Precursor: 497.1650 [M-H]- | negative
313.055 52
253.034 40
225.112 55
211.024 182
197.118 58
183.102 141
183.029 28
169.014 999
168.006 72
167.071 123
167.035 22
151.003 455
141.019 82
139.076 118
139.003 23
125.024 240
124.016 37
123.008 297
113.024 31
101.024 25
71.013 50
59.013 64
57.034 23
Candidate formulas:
C13H32Cl2N8O8 (+0.5 ppm), C16H26F3N8O5P (+1.4 ppm), C13H27F5N10OS2 (-1.6 ppm), C23H30O12 (-2.9 ppm), C15H31ClF4N8S2 (-3.0 ppm); 197 CHNOPSFCl formulas within 5 ppm
Formula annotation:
C23H30O12
Molecular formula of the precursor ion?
C23H29O12-
Peak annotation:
211.024 C9H7O6-, 169.014 C7H5O5-, 151.003 C7H3O4-, 125.024 C6H5O3-, 123.008 C6H3O3-
Determine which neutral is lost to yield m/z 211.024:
C14H22O6
Which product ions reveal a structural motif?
169.014 = gallate; 59.013 = acetate or sugar cross-ring ion
Which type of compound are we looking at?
Lipids and lipid-like molecules / Saccharolipids
Structure, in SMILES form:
CC(C)(O)C1CC=C(C(=O)OCC2OC(Oc3c(O)cc(C(=O)O)cc3O)C(O)C(O)C2O)CC1
What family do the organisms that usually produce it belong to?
Myrtaceae
Which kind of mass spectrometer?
Orbitrap ID-X
Energy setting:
NCE 45
